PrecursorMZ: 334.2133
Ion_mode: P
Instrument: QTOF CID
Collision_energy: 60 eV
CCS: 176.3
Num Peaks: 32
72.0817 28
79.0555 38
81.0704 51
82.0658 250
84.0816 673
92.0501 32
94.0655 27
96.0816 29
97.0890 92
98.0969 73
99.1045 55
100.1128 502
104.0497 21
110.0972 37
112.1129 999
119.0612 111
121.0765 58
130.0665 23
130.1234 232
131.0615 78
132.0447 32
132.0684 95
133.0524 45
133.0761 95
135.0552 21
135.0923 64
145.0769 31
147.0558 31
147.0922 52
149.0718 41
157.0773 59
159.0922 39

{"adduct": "[M+H]+", "neutral_mass": "333.2052", "precursor_ion": "C18H28N3O3+", "fragments": "130.1234 C7H16NO+, 112.1129 C7H14N+, 100.1128 C6H14N+, 84.0816 C5H10N+, 82.0658 C5H8N+", "formula": "C18H27N3O3", "rdbe": "7", "groups": "amide, lactam, alcohol, tertiary amine, benzene ring", "smiles": "CCN(CC(=O)N1c2ccccc2NC(=O)CC1C)CC(C)(C)O", "name": "5-{2-[ethyl(2-hydroxy-2-methylpropyl)amino]acetyl}-4-methyl-2,3,4,5-tetrahydro-1H-1,5-benzodiazepin-2-one"}
